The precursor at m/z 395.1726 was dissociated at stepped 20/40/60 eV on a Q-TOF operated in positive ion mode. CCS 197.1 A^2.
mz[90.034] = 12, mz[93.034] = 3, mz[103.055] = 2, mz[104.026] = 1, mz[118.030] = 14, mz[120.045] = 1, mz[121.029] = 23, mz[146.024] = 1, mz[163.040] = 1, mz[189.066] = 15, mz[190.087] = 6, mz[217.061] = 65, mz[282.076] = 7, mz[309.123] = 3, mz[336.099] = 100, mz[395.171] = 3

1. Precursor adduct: [M+H]+
2. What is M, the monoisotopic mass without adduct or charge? 394.1641
3. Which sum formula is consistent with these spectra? C21H22N4O4
4. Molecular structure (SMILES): c1(C(=O)Nc2ccc(C(=O)NCCC)cc2)cccc(-c2nnc(COC)o2)c1
5. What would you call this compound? 3-[5-(methoxymethyl)-1,3,4-oxadiazol-2-yl]-N-[4-(propylcarbamoyl)phenyl]benzamide
